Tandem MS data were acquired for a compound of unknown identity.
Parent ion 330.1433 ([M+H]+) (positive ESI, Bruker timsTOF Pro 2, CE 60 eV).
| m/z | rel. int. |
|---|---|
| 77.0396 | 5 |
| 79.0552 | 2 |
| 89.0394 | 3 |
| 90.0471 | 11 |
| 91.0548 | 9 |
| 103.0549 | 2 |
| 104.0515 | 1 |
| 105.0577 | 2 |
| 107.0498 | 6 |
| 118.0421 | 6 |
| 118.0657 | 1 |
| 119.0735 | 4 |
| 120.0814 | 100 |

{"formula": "C15H18F3N3O2", "groups": "amide; tertiary amine; benzene ring; pyrrolidine; trifluoromethyl", "smiles": "CNC(=O)c1ccc(CN2CC(C(N)=O)C(C(F)(F)F)C2)cc1", "name": "(3S,4S)-1-{[4-(methylcarbamoyl)phenyl]methyl}-4-(trifluoromethyl)pyrrolidine-3-carboxamide"}
